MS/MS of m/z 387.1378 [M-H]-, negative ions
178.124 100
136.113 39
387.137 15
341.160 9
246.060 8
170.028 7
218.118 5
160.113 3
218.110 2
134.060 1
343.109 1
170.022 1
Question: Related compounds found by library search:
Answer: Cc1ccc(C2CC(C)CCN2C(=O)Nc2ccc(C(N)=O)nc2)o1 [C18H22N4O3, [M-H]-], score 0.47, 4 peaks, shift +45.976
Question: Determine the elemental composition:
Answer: C20H24N2O4S
Question: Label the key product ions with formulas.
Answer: 246.060 C13H12NO2S-, 178.124 C11H16NO-, 170.028 C7H8NO2S-
Question: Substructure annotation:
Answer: amide; sulfonamide; benzene ring; morpholine
Question: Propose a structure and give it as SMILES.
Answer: CC1CN(C(=O)c2cccc(S(=O)(=O)NCc3ccccc3)c2)CC(C)O1
Question: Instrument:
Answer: Bruker timsTOF Pro 2
Question: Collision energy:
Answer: 40 eV
Question: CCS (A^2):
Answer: 198.1
